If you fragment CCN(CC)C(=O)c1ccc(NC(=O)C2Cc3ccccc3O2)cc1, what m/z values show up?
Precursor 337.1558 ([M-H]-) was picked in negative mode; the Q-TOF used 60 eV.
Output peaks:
{"peaks": [[91.0434,100,"C6H5N-"],[92.0508,44,"C6H6N-"],[93.0337,3,"C6H5O-"],[107.0491,3,"C7H7O-"],[117.0342,16,"C8H5O-"],[117.0459,6],[119.0382,62,"C7H5NO-"],[119.0503,63,"C8H7O-"],[147.0563,92],[161.0721,12,"C9H9N2O-"],[162.0794,37,"C9H10N2O-"],[163.0895,9,"C9H11N2O-"],[191.1194,33,"C11H15N2O-"]]}
CCS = 194.8
